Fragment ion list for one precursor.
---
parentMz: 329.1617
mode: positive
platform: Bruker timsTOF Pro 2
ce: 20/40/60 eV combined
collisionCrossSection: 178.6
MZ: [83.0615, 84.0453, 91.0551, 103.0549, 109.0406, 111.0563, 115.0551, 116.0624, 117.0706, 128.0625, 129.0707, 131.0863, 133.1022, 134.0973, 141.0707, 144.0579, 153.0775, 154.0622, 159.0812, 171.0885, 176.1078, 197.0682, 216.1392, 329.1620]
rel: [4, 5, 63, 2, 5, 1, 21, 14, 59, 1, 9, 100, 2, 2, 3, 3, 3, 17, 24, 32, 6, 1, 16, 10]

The [M+H]+ assignment implies a neutral mass of 329.1617 - 1.0073 = 328.1544 Da.
Formula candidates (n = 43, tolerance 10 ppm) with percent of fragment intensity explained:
C14H21FN4O4 -0.8 ppm, 99%
C17H20N4O3 +2.7 ppm, 100%
C11H21N8O2P +5.8 ppm, 100%
C10H17FN10O2 +7.4 ppm, 100%
Candidate C17H20N4O3 preferred (+2.7 ppm, RDBE 10); candidates such as C11H21N8O2P achieve the same coverage only with more heteroatom kinds.
Main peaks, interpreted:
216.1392 C14H18NO+, loss of C3H3N3O2
171.0885 C6H11N4O2+, loss of C11H10O
159.0812 C11H11O+, loss of C6H10N4O2
154.0622 C6H8N3O2+, loss of C11H13NO
131.0863 C10H11+, loss of C7H10N4O3
117.0706 C9H9+, loss of C8H12N4O3
116.0624 C9H8+, loss of C8H13N4O3
115.0551 C9H7+, loss of C8H14N4O3
91.0551 C7H7+, loss of C10H14N4O3; benzyl/tropylium
Which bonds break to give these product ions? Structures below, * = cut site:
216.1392 *C(C)(C)NC(=O)CC1CC1c1ccccc1
171.0885 *NC(C)(C)c1noc(C(N)=O)n1
159.0812 *C(=O)CC1CC1c1ccccc1
154.0622 *C(C)(C)c1noc(C(N)=O)n1
Record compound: 3-(2-{2-[(1S,2R)-2-phenylcyclopropyl]acetamido}propan-2-yl)-1,2,4-oxadiazole-5-carboxamide [C17H20N4O3] CC(C)(NC(=O)CC1CC1c1ccccc1)c1noc(C(N)=O)n1
